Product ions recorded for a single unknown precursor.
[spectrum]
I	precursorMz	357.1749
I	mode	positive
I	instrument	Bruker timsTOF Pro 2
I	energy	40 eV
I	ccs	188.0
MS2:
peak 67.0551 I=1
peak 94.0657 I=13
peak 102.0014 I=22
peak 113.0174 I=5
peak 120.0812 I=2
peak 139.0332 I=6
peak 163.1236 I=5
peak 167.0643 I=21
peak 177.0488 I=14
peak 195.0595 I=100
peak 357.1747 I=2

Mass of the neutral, [M+H]+ basis: 357.1749 - 1.0073 = 356.1676 Da
Entry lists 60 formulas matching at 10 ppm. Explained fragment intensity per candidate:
C19H24N4OS +1.5 ppm, 99%
C16H25FN4O2S -1.7 ppm, 99%
C11H20N10O4 +2.0 ppm, 82%
C17H29N2O2PS -3.1 ppm, 99%
C18H29ClN2OS -3.6 ppm, 99%
Coverage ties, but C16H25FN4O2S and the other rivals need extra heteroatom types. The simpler C19H24N4OS is right (+1.5 ppm; RDBE 10).
Formulas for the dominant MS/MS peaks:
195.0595 C9H11N2OS+, loss of C10H14N2
177.0488 C9H9N2S+, loss of C10H16N2O
167.0643 C8H11N2S+, loss of C11H14N2O
163.1236 C10H15N2+, loss of C9H10N2OS
139.0332 C6H7N2S+, loss of C13H18N2O
113.0174 C4H5N2S+, loss of C15H20N2O
94.0657 C6H8N+, loss of C13H17N3OS
Portions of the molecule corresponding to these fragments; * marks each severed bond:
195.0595 *C(=O)C1CCN(c2nccs2)CC1
167.0643 *C1CCN(c2nccs2)CC1
163.1236 *N1CCN(c2ccccc2)CC1
94.0657 *N(*)c1ccccc1
Solution: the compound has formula C19H24N4OS and SMILES O=C(C1CCN(c2nccs2)CC1)N1CCN(c2ccccc2)CC1.
